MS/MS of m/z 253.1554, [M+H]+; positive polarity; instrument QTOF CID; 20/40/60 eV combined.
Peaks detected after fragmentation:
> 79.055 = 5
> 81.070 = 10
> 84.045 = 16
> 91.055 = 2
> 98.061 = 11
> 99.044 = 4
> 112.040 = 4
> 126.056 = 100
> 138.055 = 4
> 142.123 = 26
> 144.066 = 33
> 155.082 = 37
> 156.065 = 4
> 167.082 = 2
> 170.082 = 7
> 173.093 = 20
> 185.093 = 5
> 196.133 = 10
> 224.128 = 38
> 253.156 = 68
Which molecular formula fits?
C13H20N2O3
Output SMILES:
O=C1CC(C(=O)N2CCOCC2C2CCC2)CN1
What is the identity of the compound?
4-(3-cyclobutylmorpholine-4-carbonyl)pyrrolidin-2-one
